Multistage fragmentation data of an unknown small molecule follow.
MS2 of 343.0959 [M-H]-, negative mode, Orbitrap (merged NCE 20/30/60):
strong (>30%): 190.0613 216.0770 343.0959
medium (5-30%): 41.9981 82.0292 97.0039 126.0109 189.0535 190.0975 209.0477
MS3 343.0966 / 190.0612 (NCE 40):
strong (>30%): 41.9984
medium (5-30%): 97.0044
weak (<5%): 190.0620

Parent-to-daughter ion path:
C17H16ClN4O2-, minus C8H8ClN gives C9H8N3O2-
Predicted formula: C17H17ClN4O2. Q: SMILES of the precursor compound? N(Cc1cccnc1)C(=O)CN1CCN(c2cccc(Cl)c2)C1=O.
